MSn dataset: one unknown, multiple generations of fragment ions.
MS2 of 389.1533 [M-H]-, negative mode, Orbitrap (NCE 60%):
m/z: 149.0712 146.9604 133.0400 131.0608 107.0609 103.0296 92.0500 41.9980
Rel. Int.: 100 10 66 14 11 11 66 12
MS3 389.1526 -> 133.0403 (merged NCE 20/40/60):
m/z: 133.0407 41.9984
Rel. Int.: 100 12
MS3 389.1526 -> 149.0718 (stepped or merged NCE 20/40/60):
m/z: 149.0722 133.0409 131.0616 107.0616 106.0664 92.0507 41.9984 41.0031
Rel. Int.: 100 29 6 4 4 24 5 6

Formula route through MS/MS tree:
C21H18FN6O- -(C14H13FN4)-> C7H5N2O-
C21H18FN6O- -(C13H9FN4)-> C8H9N2O-
Question: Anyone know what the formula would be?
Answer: C21H19FN6O
Question: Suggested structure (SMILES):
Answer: O=C(CCNc1c(-c2ccc(F)cc2)nc2cnccn12)NCc1ccccn1
Question: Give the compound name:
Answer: 3-{[2-(4-FLUOROPHENYL)IMIDAZO[1,2-A]PYRAZIN-3-YL]AMINO}-N-[(PYRIDIN-2-YL)METHYL]PROPANAMIDE
